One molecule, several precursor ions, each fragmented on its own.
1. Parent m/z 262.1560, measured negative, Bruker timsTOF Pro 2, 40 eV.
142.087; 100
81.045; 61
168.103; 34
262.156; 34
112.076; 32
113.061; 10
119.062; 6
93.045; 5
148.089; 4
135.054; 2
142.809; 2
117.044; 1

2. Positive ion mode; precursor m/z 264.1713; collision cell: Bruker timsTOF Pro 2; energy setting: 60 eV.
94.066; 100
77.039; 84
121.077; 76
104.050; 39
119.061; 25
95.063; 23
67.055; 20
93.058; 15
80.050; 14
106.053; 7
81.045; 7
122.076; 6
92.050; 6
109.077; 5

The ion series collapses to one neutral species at 263.1633 from 262.1560 as [M-H]-; 263.1640 from 264.1713 as [M+H]+.
formula: C14H21N3O2
fragments: from the [M+H]+ precursor, 121.077 C7H9N2+, 119.061 C7H7N2+, 104.050 C7H6N+, 94.066 C6H8N+, 77.039 C6H5+
smiles: CC1(C(=O)NC2CCc3[nH]cnc3C2)CCCOC1
